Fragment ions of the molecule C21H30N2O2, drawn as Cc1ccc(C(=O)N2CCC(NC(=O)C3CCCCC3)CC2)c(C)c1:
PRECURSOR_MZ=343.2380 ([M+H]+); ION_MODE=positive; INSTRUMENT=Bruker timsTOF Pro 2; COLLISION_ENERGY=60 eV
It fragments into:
ProductMz: 77.039 79.054 103.054 105.070 133.065
RelativeIntensity: 0.20 0.27 0.18 1.00 0.37
Ion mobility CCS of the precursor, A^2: 192.4
